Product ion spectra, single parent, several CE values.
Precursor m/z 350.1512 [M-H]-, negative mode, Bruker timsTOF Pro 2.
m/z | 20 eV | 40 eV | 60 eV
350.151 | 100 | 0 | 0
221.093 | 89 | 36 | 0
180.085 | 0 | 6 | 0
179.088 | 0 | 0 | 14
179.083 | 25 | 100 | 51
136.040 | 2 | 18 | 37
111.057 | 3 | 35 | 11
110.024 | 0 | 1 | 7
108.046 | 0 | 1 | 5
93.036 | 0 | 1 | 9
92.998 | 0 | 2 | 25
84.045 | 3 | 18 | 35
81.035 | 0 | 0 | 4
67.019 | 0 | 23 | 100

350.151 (C20H20N3O3-) rules the low-energy spectrum, and 67.019 (C4H3O-) rules the high-energy one.
formula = C20H21N3O3
smiles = O=C(CCc1c[nH]c2ccccc12)N1CCN(C(=O)c2ccco2)CC1
